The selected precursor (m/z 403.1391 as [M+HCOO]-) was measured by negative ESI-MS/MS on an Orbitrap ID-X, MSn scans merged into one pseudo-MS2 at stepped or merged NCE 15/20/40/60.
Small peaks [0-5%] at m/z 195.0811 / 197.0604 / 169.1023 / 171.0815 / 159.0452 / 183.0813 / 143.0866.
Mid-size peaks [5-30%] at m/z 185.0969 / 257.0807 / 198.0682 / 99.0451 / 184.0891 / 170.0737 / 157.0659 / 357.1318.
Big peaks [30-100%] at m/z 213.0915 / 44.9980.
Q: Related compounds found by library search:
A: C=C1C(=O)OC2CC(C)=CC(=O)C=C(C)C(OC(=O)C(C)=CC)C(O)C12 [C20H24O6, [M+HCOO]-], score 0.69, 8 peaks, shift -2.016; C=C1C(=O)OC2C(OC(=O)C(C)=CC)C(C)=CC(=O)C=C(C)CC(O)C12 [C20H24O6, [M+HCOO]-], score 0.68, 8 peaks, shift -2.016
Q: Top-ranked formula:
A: C20H22O6
Q: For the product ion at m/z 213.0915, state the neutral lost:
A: C7H10O6
Q: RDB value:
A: 10
Q: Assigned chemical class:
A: Fatty Acyls / Fatty acid esters
Q: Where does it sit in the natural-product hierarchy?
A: Terpenoids; Sesquiterpenoids
Q: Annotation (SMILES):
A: C=C1C(=O)OC2C3C(C)=CC(=O)C3=C(C)C(OC(=O)C(C)=CC)C(O)C12
Q: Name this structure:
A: Deoxypumilin
Q: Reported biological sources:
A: Blainvillea acmella
